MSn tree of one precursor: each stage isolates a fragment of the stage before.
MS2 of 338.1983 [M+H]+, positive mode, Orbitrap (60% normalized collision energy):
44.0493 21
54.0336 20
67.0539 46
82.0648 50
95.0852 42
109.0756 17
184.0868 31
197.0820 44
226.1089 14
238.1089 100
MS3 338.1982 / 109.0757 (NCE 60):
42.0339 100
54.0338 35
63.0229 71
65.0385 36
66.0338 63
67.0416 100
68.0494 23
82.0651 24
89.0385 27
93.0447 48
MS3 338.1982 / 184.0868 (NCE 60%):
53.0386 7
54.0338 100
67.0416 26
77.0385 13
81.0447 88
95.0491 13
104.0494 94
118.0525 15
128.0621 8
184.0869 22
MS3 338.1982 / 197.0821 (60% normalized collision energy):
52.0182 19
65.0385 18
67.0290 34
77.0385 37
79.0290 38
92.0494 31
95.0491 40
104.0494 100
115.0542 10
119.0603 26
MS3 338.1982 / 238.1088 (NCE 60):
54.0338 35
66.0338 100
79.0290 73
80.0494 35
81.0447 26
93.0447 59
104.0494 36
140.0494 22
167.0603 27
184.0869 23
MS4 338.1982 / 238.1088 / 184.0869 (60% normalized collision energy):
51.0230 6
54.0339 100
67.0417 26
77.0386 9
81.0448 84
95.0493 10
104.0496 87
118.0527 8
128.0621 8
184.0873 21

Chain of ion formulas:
C19H24N5O+, minus C8H15NO gives C11H9N4+
C19H24N5O+, minus C6H12O gives C13H12N5+, minus C2H2N2 gives C11H10N3+
Neutral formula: C19H23N5O
Candidate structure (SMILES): CN(CC1CCCCC1O)c1ccc2nnc(-c3ccccc3)n2n1
